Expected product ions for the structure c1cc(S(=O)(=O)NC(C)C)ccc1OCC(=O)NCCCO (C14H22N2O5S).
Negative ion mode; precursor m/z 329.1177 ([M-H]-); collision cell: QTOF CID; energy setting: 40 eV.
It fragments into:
strong (>30%): 93.035 155.989 213.070 214.055
medium (5-30%): 75.009 92.026 108.022 121.020 134.061 164.108 198.023 225.070 271.112
weak (<5%): 92.050 105.996 122.063 155.004 168.012
